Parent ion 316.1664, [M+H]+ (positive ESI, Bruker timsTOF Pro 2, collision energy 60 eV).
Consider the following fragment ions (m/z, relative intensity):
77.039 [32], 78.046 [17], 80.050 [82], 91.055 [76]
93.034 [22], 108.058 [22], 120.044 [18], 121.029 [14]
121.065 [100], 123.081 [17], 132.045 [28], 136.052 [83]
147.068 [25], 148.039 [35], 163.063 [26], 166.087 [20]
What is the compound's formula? C17H21N3O3. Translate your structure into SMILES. COc1cc(OC)cc(N2CCC(NCc3ccc[nH]3)C2=O)c1. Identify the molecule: 1-(3,5-dimethoxyphenyl)-3-{[(1H-pyrrol-2-yl)methyl]amino}pyrrolidin-2-one.
